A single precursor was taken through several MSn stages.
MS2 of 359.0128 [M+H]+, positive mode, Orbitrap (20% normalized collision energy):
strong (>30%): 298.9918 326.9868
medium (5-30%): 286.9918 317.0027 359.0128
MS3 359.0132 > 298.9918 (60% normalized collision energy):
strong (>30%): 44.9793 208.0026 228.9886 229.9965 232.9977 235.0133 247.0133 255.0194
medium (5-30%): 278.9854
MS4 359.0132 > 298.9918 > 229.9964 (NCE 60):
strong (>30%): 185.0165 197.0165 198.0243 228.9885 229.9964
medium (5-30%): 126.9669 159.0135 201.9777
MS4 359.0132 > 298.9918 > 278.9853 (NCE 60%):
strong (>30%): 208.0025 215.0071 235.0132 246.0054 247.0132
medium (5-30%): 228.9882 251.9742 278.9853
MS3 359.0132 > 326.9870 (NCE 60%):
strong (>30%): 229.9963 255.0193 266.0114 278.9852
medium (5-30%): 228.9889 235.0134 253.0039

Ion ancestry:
C14H10F3N2O2S2+ -(C2H4O2)-> C12H6F3N2S2+ -(CF3)-> C11H6N2S2+
C14H10F3N2O2S2+ -(C2H4O2)-> C12H6F3N2S2+ -(FH)-> C12H5F2N2S2+
C14H10F3N2O2S2+ -(CH4O)-> C13H6F3N2OS2+
Empirical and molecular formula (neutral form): C14H9F3N2O2S2. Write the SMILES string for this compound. COC(=O)c1cc(C(F)(F)F)nc(SCc2cccs2)c1C#N.
